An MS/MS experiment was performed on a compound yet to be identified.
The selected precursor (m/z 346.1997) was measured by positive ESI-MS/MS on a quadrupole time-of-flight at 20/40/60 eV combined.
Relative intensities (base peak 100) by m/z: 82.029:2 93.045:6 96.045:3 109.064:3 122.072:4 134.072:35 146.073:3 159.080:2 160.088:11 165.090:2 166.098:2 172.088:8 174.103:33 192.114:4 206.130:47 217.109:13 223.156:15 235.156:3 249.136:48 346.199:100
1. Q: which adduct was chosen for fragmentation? [M+H]+
2. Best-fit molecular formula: C16H23N7O2
3. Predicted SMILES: n1(CC)nncc1C(=O)NCC1CC(OC)CN1c1cc(C)ncn1
